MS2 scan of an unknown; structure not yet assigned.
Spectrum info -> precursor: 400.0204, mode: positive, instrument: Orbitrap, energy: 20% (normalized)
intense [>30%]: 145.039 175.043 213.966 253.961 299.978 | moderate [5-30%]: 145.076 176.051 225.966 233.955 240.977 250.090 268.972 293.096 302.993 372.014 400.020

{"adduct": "[M+H]+", "formula": "C17H11BrFN5O", "smiles": "Cc1c(-c2nc(-c3ccccc3)no2)nnn1-c1ccc(Br)cc1F"}
